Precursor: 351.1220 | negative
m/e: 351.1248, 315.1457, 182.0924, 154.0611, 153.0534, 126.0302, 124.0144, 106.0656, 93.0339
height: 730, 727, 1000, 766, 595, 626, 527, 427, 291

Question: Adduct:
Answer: [M+Cl]-
Question: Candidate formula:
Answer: C16H20N4O3
Question: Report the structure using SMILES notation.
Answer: CCOc1ncc(NC(=O)Nc2ccccc2C)c(OCC)n1
Question: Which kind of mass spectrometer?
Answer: Orbitrap ID-X
Question: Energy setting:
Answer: stepped or merged NCE 15/20/60
